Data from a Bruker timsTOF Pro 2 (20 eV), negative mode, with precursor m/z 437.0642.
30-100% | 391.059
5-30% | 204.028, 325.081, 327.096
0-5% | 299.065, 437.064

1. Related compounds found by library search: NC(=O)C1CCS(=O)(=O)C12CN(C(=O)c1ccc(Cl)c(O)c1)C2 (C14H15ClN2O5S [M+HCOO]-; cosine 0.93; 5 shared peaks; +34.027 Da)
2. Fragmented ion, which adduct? [M+HCOO]-
3. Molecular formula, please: C15H15F3N2O5S
4. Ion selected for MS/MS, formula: C16H16F3N2O7S-
5. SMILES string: NC(=O)C1CCS(=O)(=O)C12CN(C(=O)c1cc(O)cc(C(F)(F)F)c1)C2
